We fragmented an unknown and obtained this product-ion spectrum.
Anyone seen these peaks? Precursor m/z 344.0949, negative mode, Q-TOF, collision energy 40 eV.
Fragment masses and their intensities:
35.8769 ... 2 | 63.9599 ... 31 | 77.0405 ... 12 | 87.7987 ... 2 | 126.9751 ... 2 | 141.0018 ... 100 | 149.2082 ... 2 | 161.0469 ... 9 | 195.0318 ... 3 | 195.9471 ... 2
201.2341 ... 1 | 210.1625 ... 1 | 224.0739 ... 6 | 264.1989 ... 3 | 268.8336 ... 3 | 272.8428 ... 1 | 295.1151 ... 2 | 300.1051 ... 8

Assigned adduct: [M-H]-. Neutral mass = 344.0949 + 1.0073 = 345.1022 Da.
Q: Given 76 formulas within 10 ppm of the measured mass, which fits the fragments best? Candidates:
C11H16FN7O3S +0.7 ppm, 75%
C12H20N5O3PS -0.8 ppm, 73%
C18H19NO4S -3.8 ppm, 72%
C14H15N7O2S +4.0 ppm, 74%
The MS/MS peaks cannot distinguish C18H19NO4S from C11H16FN7O3S. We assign C18H19NO4S (-3.8 ppm error, RDBE 10).
What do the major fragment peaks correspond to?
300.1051 C17H18NO2S-, loss of carbon dioxide (CO2)
224.0739 C11H14NO2S-, loss of C7H4O2
141.0018 C6H5O2S-, loss of C12H13NO2
77.0405 C6H5-, loss of C12H13NO4S
Answer: C18H19NO4S, O=C(O)C1(c2ccccc2)CCN(S(=O)(=O)c2ccccc2)CC1
